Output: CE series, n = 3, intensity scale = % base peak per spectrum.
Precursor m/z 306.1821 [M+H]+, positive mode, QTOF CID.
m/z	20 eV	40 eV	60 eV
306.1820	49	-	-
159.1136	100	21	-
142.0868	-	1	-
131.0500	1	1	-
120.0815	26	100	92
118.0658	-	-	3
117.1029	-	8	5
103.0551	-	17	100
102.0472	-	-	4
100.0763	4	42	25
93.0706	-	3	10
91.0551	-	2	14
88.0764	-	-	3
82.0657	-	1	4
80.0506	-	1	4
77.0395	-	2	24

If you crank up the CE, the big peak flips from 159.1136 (C7H15N2O2+) to 103.0551 (C8H7+).
Interpreted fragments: 159.1136 C7H15N2O2+, 120.0815 C8H10N+, 103.0551 C8H7+, 100.0763 C5H10NO+, 93.0706 C7H9+, 91.0551 C7H7+, 77.0395 C6H5+
Candidate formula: C16H23N3O3
What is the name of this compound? N-{[4-(2-amino-3-phenylpropanoyl)morpholin-2-yl]methyl}acetamide
What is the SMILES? CC(=O)NCC1CN(C(=O)C(N)Cc2ccccc2)CCO1
